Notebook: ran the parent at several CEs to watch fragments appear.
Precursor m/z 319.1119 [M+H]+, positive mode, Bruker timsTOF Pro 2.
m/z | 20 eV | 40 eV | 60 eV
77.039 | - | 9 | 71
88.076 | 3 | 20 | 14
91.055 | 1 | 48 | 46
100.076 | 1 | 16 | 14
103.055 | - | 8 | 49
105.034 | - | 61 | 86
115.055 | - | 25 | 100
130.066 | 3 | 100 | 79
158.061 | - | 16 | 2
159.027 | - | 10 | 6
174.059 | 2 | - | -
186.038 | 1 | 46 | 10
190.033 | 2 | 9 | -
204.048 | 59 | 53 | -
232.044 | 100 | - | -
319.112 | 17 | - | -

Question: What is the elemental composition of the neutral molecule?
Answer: C16H18N2O3S
Question: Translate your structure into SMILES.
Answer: O=C(CSCc1cc(-c2ccccc2)on1)N1CCOCC1
